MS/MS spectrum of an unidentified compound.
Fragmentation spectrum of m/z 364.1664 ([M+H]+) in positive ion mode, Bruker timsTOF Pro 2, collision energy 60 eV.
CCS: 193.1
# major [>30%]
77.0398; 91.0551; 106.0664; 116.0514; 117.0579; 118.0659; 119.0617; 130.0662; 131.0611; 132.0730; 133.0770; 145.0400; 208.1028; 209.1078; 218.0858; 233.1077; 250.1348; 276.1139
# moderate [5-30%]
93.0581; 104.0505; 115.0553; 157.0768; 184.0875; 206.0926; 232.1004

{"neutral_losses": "C4H8O2 (C4H8O2) to 276.1139", "formula": "C21H21N3O3", "smiles": "N(C(=O)C1COCCO1)c1cc(-c2ccc(C)cc2)nn1-c1ccccc1"}
